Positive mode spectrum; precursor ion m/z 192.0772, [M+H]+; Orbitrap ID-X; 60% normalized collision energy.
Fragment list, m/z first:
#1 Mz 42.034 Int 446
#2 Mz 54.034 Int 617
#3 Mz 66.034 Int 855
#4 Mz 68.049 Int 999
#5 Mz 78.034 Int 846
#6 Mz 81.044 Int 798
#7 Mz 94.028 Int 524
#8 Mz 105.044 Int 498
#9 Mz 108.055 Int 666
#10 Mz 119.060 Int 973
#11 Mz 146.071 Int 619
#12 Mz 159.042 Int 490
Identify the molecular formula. C9H9N3O2. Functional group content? carboxylic acid; pyrazole; pyrimidine. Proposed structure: Cc1cc2ncc(C(=O)O)c(C)n2n1.
